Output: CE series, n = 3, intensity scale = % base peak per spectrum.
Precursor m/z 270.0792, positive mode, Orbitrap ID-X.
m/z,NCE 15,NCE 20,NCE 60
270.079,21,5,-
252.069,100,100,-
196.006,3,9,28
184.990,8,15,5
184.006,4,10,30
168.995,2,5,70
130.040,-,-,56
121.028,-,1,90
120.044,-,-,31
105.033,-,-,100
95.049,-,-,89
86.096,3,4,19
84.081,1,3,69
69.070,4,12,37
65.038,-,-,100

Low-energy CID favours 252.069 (C12H14NO3S+), whereas high-energy CID favours 105.033 (C7H5O+).
ADDUCT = [M+H]+
FRAGMENTS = 252.069 C12H14NO3S+, 196.006 C8H6NO3S+, 184.990 C7H5O4S+, 184.006 C7H6NO3S+, 168.995 C7H5O3S+, 121.028 C7H5O2+, 105.033 C7H5O+, 95.049 C6H7O+
FORMULA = C12H15NO4S
SMILES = O=C(O)c1ccccc1S(=O)(=O)N1CCCCC1
